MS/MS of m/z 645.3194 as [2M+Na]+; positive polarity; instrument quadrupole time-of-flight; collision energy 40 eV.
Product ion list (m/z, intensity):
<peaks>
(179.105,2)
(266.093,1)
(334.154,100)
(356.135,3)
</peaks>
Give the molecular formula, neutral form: C15H22FN3O3
Output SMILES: O=C(CCc1nc(C2CCCC2)no1)N1CC(F)CC1CO
